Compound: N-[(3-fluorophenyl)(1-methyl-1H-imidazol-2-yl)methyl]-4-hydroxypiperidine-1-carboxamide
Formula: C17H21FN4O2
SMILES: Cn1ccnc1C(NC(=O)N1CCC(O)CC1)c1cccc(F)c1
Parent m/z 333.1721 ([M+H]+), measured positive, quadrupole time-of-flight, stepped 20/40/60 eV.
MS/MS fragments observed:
189.0827 100 C11H10FN2+
232.0884 95 C12H11FN3O+
148.0561 18
188.0747 12 C11H9FN2+
121.0449 7
128.0498 6
102.0917 6 C5H12NO+
174.0586 4 C10H7FN2+
